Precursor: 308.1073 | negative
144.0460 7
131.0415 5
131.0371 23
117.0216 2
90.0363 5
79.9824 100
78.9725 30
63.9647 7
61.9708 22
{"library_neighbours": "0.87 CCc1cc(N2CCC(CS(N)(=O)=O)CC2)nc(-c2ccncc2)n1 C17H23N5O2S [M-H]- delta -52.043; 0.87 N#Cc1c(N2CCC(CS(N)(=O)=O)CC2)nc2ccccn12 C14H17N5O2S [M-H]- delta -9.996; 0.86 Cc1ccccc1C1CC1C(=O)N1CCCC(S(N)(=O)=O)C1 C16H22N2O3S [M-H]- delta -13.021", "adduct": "[M-H]-", "neutral_mass": "309.1147", "formula": "C14H19N3O3S", "smiles": "COc1cc(CN2CCCC(S(N)(=O)=O)C2)ccc1C#N", "instrument": "Bruker timsTOF Pro 2", "collision_energy": "60 eV", "ccs": "170.0"}
